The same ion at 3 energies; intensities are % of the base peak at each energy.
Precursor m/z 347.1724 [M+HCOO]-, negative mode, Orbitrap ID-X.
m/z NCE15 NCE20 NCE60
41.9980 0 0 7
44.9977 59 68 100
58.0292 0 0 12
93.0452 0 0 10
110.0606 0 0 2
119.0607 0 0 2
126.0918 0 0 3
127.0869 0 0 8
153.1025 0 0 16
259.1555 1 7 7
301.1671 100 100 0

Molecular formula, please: C16H22N4O2. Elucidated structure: CC(=O)N1CCC(C(=O)NC2CN(c3ccccn3)C2)CC1.
